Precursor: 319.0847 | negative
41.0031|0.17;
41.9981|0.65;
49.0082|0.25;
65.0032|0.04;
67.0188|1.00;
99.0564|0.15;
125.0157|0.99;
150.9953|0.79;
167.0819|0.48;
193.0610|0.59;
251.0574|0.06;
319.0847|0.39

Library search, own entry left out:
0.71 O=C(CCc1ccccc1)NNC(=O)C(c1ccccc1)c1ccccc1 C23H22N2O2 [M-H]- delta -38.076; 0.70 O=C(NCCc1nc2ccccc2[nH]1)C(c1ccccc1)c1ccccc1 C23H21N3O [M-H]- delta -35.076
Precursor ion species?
[M-H]-
Which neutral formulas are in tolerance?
C10H18F2O9 (+0.3 ppm), C13H21Cl2F3O (-0.6 ppm), C16H17ClN2O3 (-2.5 ppm), C9H13F5N4O3 (+3.7 ppm), C11H14F2N4O5 (-3.9 ppm); 37 CHNOPSFCl formulas within 5 ppm
State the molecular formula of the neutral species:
C16H17ClN2O3
Write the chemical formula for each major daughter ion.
193.0610 C9H9N2O3-, 150.9953 C8H4ClO-, 125.0157 C7H6Cl-, 67.0188 C4H3O-, 41.9981 CNO-
What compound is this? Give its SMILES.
O=C(Cc1ccc(Cl)cc1)NCCCNC(=O)c1ccco1
Instrument:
Orbitrap ID-X, MSn scans merged into one pseudo-MS2
Energy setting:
NCE 20/30/40/60 merged
